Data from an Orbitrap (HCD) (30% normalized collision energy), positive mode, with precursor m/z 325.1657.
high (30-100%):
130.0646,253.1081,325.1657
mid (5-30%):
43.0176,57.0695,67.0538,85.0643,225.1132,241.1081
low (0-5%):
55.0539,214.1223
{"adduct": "[M+H]+", "neutral_mass": "324.1586", "formula": "C18H20N4O2", "fragments": "253.1081 C14H13N4O+, 241.1081 C13H13N4O+, 225.1132 C13H13N4+, 130.0646 C9H8N+, 85.0643 C5H9O+, 67.0538 C5H7+, 57.0695 C4H9+, 43.0176 C2H3O+", "groups": "amide; benzene ring; indole; pyrazole", "smiles": "O=C(Cn1ccc2ccccc21)Nc1cnn(C2CCOCC2)c1"}
